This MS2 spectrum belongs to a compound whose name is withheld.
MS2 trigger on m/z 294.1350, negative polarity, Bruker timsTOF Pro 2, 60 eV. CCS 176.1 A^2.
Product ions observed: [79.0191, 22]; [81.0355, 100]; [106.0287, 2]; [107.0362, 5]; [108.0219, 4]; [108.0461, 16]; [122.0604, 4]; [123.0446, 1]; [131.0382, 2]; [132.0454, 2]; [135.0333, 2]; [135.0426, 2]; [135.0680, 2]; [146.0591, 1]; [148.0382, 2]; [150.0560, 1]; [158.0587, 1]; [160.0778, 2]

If [M-H]- is correct, the neutral compound is 294.1350 + 1.0073 = 295.1423 Da.
Against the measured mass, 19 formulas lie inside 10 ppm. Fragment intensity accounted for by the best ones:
C15H21NO5 +1.0 ppm, 99%
C16H17N5O -3.5 ppm, 98%
C9H22N5O4P +4.5 ppm, 96%
C8H18FN7O4 +6.3 ppm, 91%
C13H18FN5O2 -7.4 ppm, 98%
Final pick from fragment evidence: C15H21NO5, at +1.0 ppm, RDBE 6.
Assigned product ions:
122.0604 C7H8NO-, loss of C8H12O4
108.0461 C6H6NO-, loss of C9H14O4
108.0219 C6H4O2-, loss of C9H16NO3
81.0355 C5H5O-, loss of C10H15NO4
79.0191 C5H3O-, loss of C10H17NO4
Explained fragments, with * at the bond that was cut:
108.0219 *C(=O)c1coc(C)c1
81.0355 *c1coc(C)c1
79.0191 *c1coc(C)c1
The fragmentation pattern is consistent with CCOC1CC(NC(=O)c2coc(C)c2)(C(=O)O)C1(C)C, formula C15H21NO5.
